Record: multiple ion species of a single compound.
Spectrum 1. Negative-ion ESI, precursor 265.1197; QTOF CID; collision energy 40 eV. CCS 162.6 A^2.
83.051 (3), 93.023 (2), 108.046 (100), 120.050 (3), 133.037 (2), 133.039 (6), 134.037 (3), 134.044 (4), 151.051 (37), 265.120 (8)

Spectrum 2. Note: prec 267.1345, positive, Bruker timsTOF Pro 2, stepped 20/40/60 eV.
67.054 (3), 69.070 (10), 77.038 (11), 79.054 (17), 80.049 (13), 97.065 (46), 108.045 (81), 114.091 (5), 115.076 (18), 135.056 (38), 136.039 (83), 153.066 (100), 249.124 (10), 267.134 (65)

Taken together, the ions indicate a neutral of 266.1270 from 265.1197 as [M-H]-, 266.1272 from 267.1345 as [M+H]+.
Formula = C13H18N2O4
Fragments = from the [M-H]- precursor, 151.051 C7H7N2O2-; 133.039 C7H5N2O-; 108.046 C6H6NO-
Smiles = Cc1cnc(C(=O)NC2(CCO)CCOC2)c(O)c1
Name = 3-hydroxy-N-[3-(2-hydroxyethyl)oxolan-3-yl]-5-methylpyridine-2-carboxamide
